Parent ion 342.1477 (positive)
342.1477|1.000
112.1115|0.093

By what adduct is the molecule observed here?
[M+H]+
Anyone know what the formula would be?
C15H23N3O4S
Any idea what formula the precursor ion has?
C15H24N3O4S+
Give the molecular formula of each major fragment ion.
112.1115 C7H14N+
Canonical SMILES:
CCN1CCCC1CNC(=O)c1cc(S(N)(=O)=O)ccc1OC
Name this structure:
Levosulpiride
Instrument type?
Orbitrap ID-X
CE:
20% (normalized)
